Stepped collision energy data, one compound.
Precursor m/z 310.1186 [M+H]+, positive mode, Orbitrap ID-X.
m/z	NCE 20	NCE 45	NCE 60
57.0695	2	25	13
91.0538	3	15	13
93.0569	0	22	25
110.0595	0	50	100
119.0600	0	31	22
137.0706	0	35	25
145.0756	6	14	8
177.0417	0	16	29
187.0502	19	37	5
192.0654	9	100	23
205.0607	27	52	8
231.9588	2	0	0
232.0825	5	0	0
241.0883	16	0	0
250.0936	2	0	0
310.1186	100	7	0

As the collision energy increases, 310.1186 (C17H16N3O3+) gives way to 110.0595 (C6H8NO+) as the dominant ion.
Q: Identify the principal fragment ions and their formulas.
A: 187.0502 C10H7N2O2+; 145.0756 C9H9N2+; 119.0600 C7H7N2+; 110.0595 C6H8NO+; 93.0569 C6H7N+; 91.0538 C7H7+
Q: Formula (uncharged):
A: C17H15N3O3
Q: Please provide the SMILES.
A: COc1ccccc1NC(=O)c1cnc2ccc(C)cn2c1=O
